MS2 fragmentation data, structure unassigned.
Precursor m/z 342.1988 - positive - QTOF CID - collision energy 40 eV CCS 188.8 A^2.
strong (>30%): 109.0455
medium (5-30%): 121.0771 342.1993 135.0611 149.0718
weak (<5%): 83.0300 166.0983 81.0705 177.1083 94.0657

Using [M+H]+, the arithmetic 342.1988 - 1.0073 gives 341.1915 Da for M.
Formula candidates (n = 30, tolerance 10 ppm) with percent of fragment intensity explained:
C17H25F2N3O2 +0.1 ppm, 93%
C18H29FNO2P -1.4 ppm, 89%
C20H24FN3O +3.5 ppm, 93%
C17H28FN3OS -6.4 ppm, 93%
C13H21F2N9 +8.0 ppm, 87%
Although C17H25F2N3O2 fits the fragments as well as C20H24FN3O does, the formula is C20H24FN3O (+3.5 ppm, RDBE 10).
Fragment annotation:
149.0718 C8H9N2O+, loss of C12H16FN
135.0611 C9H8F+, loss of C11H17N3O
109.0455 C7H6F+, loss of C13H19N3O; fluorobenzyl
Candidate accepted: Cn1cc(C2CC2C(=O)NC(c2ccc(F)cc2)C2CCCC2)cn1, C20H24FN3O.
